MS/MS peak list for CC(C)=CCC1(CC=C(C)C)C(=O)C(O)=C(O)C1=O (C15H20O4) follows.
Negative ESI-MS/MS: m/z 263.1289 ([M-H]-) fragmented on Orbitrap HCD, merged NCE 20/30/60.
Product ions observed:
96.992	6	C4HO3-
123.008	12	C6H3O3-
124.987	7	C5HO4-
125.995	54	C5H2O4-
137.995	6	C6H2O4-
139.003	8	C6H3O4-
151.003	29	C7H3O4-
181.050	6	C9H9O4-
193.050	13	C10H9O4-
194.057	100	C10H10O4-
263.128	96	C15H19O4-
